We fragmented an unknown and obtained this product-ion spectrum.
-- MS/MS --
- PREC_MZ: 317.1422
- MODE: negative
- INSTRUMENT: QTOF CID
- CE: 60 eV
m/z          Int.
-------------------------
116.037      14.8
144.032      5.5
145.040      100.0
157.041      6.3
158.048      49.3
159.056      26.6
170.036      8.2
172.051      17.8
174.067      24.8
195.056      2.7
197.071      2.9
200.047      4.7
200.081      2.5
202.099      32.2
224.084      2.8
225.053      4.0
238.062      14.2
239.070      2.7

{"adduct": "[M-H]-", "formula": "C16H19FN4O2", "smiles": "CCN(Cc1nc2ccccc2c(=O)[nH]1)C(=O)C1(F)CCNC1"}
